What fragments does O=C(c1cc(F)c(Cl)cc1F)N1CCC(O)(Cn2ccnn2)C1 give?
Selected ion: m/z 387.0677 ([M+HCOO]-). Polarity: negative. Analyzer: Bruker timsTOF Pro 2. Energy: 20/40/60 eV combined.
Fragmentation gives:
Low [up to 5%]: m/z 126.9752, 210.9994, 342.0715
Mid [5 to 30%]: m/z 68.0253, 146.9820, 174.0372, 183.9986
High [over 30%]: m/z 238.0075, 258.0141, 321.0570, 341.0621, 387.0668
CCS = 179.7
